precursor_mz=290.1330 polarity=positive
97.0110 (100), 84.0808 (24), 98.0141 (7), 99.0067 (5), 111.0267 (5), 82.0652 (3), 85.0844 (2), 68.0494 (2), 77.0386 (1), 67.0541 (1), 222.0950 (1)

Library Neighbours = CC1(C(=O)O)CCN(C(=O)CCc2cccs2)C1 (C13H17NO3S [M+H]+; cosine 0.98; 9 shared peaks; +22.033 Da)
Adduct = [M+H]+
Candidate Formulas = C12H20FN3O2S (-1.0 ppm), C15H19N3OS (+2.9 ppm), C13H21FNO3P (+4.9 ppm), C12H17F2N3O3 (+6.7 ppm), C10H19F4N3S (+7.4 ppm); 27 CHNOPSFCl formulas within 10 ppm
Formula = C15H19N3OS
Smiles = O=C(CCc1ccsc1)N1CCCC1Cn1cccn1
Instrument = Bruker timsTOF Pro 2
Collision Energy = 60 eV
Ccs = 161.6
